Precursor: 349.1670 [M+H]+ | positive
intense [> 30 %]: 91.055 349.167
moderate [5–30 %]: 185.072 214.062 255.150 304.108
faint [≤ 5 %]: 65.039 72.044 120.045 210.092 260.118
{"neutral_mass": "348.1586", "formula": "C20H20N4O2", "precursor_ion": "C20H21N4O2+", "smiles": "CN(C)C(=O)c1ccc(NC(=O)c2cnn(Cc3ccccc3)c2)cc1", "instrument": "Bruker timsTOF Pro 2", "collision_energy": "stepped 20/40/60 eV", "ccs": "199.7"}
